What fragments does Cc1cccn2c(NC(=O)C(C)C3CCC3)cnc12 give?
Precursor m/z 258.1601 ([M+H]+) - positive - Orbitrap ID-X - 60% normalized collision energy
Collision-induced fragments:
{"ions": [[55.0542, 100], [69.0700, 6], [83.0854, 6], [91.0545, 64], [121.0760, 20], [147.0795, 6], [148.0871, 9], [174.0666, 7]]}
